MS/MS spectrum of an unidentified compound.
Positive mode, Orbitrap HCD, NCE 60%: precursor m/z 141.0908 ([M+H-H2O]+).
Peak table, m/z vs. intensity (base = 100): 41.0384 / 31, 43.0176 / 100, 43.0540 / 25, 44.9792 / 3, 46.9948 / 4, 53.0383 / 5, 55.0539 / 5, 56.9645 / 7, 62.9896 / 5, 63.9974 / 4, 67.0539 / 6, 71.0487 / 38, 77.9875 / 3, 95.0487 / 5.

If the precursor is [M+H-H2O]+, then M = 141.0908 + 17.0033 = 158.0941 Da.
The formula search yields C8H14O3 as the only fit within 5 ppm (error -1.3 ppm; RDBE 2).
Main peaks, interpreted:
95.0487 C6H7O+, loss of C2H6O
71.0487 C4H7O+, loss of C4H6O
67.0539 C5H7+, loss of C3H6O2
53.0383 C4H5+, loss of C4H8O2
43.0540 C3H7+, loss of C5H6O2
43.0176 C2H3O+, loss of C6H10O
41.0384 C3H5+, loss of C5H8O2
Explained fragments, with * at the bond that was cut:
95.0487 *C(*)CC1CCCO1
71.0487 *C1CCCO1
Top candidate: 2-methyl-3-(oxolan-2-yl)propanoic Acid, C8H14O3, SMILES C(C1CCCO1)C(C)C(=O)O
